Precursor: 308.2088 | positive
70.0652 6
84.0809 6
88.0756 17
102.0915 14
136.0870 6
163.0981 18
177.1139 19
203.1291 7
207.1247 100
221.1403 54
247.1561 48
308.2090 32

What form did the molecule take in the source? [M+H]+. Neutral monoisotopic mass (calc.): 307.2008. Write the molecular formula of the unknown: C15H25N5O2. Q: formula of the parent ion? C15H26N5O2+. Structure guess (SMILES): CC1CN(c2ccnc(N3CCOCC3)n2)CCN1CCO. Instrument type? Bruker timsTOF Pro 2. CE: 40 eV. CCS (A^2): 177.5.
